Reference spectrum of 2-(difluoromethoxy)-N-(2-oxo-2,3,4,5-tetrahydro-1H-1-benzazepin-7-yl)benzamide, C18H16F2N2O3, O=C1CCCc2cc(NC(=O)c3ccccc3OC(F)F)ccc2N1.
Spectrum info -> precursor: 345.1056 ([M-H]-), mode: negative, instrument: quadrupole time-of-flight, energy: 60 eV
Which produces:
93.035 172
119.062 129
157.041 31
159.057 64
174.080 29
175.088 999
201.068 30
295.110 32
Ion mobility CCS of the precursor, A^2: 182.4
